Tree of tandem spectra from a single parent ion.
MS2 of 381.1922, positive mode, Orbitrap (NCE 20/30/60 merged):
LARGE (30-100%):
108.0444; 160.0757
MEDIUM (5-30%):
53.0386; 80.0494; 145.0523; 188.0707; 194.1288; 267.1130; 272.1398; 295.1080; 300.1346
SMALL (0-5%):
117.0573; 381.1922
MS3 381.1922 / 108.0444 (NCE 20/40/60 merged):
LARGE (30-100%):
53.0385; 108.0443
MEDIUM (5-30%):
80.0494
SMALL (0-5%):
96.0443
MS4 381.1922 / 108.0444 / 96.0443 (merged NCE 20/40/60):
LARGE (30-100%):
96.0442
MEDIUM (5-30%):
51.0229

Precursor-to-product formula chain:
C21H25N4O3+, minus C15H19N3O2 gives C6H6NO+, minus C gives C5H6NO+
adduct: [M+H]+
formula: C21H24N4O3
smiles: COc1ccc2[nH]cc(CC(=O)N3CCN(C(=O)c4cccn4C)CC3)c2c1
